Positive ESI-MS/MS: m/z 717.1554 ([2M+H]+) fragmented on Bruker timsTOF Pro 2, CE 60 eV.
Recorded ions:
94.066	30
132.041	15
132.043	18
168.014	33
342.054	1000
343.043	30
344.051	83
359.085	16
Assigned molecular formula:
C16H14N4O4S
Groups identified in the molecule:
amide; sulfonamide; benzene ring
Output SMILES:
c1cc(C(N)=O)ccc1NC(=O)CN1C=Nc2ccccc2S1(=O)=O
